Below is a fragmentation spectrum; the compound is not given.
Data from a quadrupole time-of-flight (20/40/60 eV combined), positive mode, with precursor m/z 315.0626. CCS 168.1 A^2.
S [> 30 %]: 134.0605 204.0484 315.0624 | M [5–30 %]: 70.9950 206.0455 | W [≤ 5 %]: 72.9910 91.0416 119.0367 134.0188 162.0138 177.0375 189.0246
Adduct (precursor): [M+H]+. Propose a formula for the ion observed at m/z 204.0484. C11H10NOS+. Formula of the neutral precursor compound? C16H14N2OS2. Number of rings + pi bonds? 11. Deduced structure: COc1ccc(-c2nc(CSc3ccccn3)cs2)cc1.
